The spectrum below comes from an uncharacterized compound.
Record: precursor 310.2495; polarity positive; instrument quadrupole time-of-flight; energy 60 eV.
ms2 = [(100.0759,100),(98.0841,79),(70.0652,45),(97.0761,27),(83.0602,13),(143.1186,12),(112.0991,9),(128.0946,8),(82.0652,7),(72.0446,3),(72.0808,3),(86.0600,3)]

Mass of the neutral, [M+H]+ basis: 310.2495 - 1.0073 = 309.2422 Da
Within 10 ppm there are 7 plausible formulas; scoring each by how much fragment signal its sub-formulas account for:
C10H31N9S -0.3 ppm, 44%
C17H31N3O2 +1.9 ppm, 100%
C10H28FN9O +6.9 ppm, 85%
C12H29F2N7 -9.8 ppm, 44%
C15H30F3N3 +9.8 ppm, 44%
Most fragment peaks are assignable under C17H31N3O2, so it is kept (+1.9 ppm, RDBE 4).
Given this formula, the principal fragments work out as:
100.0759 C5H10NO+, loss of C12H22N2O
98.0841 C5H10N2+, loss of C12H22NO2
97.0761 C5H9N2+, loss of C12H23NO2
83.0602 C4H7N2+, loss of C13H25NO2
70.0652 C4H8N+, loss of C13H24N2O2
Our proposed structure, CCCN(C(=O)CN1CCN(CCO)CC1)C1=CCCCC1, matches the formula C17H31N3O2.
